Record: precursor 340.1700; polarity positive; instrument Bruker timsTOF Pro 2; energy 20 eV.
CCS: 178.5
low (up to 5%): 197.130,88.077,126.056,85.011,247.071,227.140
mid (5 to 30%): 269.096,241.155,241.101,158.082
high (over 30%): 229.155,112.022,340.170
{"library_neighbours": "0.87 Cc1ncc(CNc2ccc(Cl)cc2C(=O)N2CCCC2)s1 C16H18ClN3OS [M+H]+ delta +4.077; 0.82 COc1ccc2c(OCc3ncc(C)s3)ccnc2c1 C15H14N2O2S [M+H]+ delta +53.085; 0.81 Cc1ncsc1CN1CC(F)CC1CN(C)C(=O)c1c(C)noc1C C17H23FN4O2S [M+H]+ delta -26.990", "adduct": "[M+H]+", "neutral_mass": "339.1617", "formula": "C16H25N3O3S", "smiles": "CCCN1CC(C(=O)N(CCOC)Cc2scnc2C)CC1=O"}
